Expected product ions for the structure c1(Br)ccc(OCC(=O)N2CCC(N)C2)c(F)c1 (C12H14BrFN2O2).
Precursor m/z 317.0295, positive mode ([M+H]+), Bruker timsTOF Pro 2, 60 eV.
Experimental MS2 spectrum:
|m/e|norm. int.|
|---|---|
|68.0502|243|
|70.0659|59|
|71.0615|43|
|75.0235|45|
|82.0658|421|
|83.0732|153|
|84.0451|75|
|85.0768|526|
|94.0219|371|
|95.0306|74|
|96.0378|999|
|111.0682|87|
|112.0766|58|
|123.0247|49|
|124.0324|255|
|154.9495|172|
|169.9364|253|
|172.9404|774|
|200.9467|141|
|202.9505|136|
